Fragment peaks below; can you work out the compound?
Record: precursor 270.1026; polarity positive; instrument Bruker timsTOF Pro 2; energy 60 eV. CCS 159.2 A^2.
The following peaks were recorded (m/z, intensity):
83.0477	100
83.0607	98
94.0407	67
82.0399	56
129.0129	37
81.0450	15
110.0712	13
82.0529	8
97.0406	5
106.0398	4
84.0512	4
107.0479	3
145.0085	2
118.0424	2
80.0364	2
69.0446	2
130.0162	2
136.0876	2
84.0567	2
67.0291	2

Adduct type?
[M+H]+
Propose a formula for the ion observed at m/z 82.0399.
C3H4N3+
Q: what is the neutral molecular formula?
C10H15N5O2S
SMILES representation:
CC(C)n1ccc(NS(=O)(=O)c2cnn(C)c2)n1
